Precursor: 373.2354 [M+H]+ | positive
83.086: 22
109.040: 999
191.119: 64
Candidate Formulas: C18H32F4O3 (-1.7 ppm), C19H28N6O2 (+2.0 ppm), C11H32N8O4S (+3.8 ppm), C21H34F2OS (-4.6 ppm), C16H34F2N2O3S (+6.2 ppm); 42 CHNOPSFCl formulas within 10 ppm
Formula: C19H28N6O2
Smiles: COC1CC(c2nncn2C)N(C(=O)c2cc(C)n(C3CCCCC3)n2)C1
Instrument: Bruker timsTOF Pro 2
Collision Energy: 60 eV
Ccs: 197.7
